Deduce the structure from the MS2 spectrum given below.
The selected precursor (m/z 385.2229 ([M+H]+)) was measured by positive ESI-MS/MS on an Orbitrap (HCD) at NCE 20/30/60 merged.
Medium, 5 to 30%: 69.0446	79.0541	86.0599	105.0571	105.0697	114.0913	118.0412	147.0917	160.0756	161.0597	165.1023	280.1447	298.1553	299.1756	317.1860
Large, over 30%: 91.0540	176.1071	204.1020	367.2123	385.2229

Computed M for [M+H]+: 385.2229 - 1.0073 = 384.2156
At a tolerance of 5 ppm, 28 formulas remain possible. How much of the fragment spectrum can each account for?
C16H29ClN8O +0.9 ppm, 100%
C15H29N8O2P +1.3 ppm, 100%
C21H28N4O3 -1.3 ppm, 100%
C14H25FN10O2 +2.7 ppm, 96%
C14H28N10OS -3.1 ppm, 98%
Result: C21H28N4O3 (-1.3 ppm, RDBE 10). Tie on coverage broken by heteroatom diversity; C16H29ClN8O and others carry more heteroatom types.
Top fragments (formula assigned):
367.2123 C21H27N4O2+, loss of water (H2O)
317.1860 C18H25N2O3+, loss of C3H4N2
204.1020 C12H14NO2+, loss of C9H15N3O
176.1071 C11H14NO+, loss of C10H15N3O2
161.0597 C10H9O2+, loss of C11H20N4O
114.0913 C6H12NO+, loss of C15H17N3O2
91.0540 C7H7+, loss of C14H22N4O3; benzyl/tropylium
79.0541 C6H7+, loss of C15H22N4O3
69.0446 C3H5N2+, loss of C18H24N2O3
Likely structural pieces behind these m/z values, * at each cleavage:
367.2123 *C1CC(Cn2cccn2)CC1NCc1ccc(C(=O)N2CCOCC2)cc1
317.1860 *CC1CC(O)C(NCc2ccc(C(=O)N3CCOCC3)cc2)C1
204.1020 *Cc1ccc(C(=O)N2CCOCC2)cc1
91.0540 *Cc1ccc(*)cc1
Result: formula C21H28N4O3, SMILES O=C(c1ccc(CNC2CC(Cn3cccn3)CC2O)cc1)N1CCOCC1
